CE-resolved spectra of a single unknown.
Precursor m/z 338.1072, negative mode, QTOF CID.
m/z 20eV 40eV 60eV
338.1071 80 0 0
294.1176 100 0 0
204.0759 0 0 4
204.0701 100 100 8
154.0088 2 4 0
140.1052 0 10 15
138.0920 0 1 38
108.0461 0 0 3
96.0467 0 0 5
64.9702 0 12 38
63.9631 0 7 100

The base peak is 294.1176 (C15H20NO3S-) when the collision energy is low and 63.9631 (O2S-) when it is high.
1. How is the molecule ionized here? [M-H]-
2. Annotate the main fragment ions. 294.1176 C15H20NO3S-; 204.0701 C8H14NO3S-; 140.1052 C8H14NO-; 138.0920 C8H12NO-; 63.9631 O2S-
3. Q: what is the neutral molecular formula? C16H21NO5S
4. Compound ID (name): 2-methyl-5-({7-methyl-5-oxa-8-azaspiro[3.5]nonan-8-yl}sulfonyl)benzoic acid
5. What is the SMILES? Cc1ccc(S(=O)(=O)N2CC3(CCC3)OCC2C)cc1C(=O)O
